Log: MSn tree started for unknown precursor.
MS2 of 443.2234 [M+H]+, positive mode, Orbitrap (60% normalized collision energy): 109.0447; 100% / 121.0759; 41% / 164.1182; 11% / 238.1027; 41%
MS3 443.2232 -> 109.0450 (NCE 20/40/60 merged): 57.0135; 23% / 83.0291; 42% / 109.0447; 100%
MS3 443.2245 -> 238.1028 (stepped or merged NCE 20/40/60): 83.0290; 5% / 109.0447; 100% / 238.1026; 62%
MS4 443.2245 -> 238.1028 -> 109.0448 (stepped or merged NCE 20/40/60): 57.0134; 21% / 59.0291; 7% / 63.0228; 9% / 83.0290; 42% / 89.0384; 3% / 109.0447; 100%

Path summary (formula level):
C27H28FN4O+ -(C20H22N4O)-> C7H6F+
C27H28FN4O+ -(C11H15N3O)-> C16H13FN+ -(C9H7N)-> C7H6F+
{"formula": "C27H27FN4O", "name": "3-{1-[(2-FLUOROPHENYL)METHYL]-1H-INDOL-3-YL}-1-[4-(PYRIDIN-2-YL)PIPERAZIN-1-YL]PROPAN-1-ONE", "smiles": "O=C(CCc1cn(Cc2ccccc2F)c2ccccc12)N1CCN(c2ccccn2)CC1"}
